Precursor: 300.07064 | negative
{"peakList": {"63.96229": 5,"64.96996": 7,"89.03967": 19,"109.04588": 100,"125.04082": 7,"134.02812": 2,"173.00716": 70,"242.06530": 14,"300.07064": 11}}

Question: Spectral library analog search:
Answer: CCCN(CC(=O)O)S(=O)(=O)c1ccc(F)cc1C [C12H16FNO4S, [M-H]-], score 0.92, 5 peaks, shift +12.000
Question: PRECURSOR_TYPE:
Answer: [M-H]-
Question: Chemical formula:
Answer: C13H16FNO4S
Question: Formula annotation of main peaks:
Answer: 242.06530 C11H13FNO2S-, 109.04588 C7H6F-, 89.03967 C7H5-, 64.96996 HO2S-, 63.96229 O2S-
Question: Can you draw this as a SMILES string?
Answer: Cc1ccc(F)cc1S(=O)(=O)N(CC(=O)O)CC1CC1
Question: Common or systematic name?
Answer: 2-[N-(cyclopropylmethyl)-5-fluoro-2-methylbenzenesulfonamido]acetic acid
Question: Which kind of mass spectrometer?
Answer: Orbitrap ID-X, MSn scans merged into one pseudo-MS2
Question: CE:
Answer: merged NCE 20/30/40/60
